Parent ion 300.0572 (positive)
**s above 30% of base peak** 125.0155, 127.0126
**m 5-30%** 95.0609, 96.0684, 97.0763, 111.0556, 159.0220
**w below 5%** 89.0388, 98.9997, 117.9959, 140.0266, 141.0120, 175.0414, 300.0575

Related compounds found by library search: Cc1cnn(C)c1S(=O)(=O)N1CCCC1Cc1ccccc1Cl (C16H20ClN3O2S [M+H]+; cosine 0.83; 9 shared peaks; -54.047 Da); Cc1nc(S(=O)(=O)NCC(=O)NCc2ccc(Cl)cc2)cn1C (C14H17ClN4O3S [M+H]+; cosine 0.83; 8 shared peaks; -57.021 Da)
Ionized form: [M+H]+
Provide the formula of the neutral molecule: C12H14ClN3O2S
Assigned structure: Cc1nn(C)cc1S(=O)(=O)NCc1ccccc1Cl
MS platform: Bruker timsTOF Pro 2
Which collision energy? 40 eV
CCS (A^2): 159.5
